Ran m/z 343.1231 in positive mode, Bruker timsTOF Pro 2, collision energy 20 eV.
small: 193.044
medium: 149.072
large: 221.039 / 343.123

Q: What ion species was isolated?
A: [M+H]+
Q: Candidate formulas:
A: C17H18N4O2S (+2.3 ppm), C12H18F4N4OS (+6.1 ppm), C13H20F2O8 (+9.4 ppm); 79 CHNOPSFCl formulas within 10 ppm
Q: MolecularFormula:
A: C17H18N4O2S
Q: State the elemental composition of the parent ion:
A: C17H19N4O2S+
Q: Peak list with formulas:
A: 221.039 C10H9N2O2S+; 149.072 C8H9N2O+
Q: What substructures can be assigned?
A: amide; pyridine; thiazole
Q: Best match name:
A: 2-(3,5-dimethyl-1,2-oxazol-4-yl)-N,4-dimethyl-N-[(pyridin-2-yl)methyl]-1,3-thiazole-5-carboxamide
Q: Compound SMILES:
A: Cc1nc(-c2c(C)noc2C)sc1C(=O)N(C)Cc1ccccn1
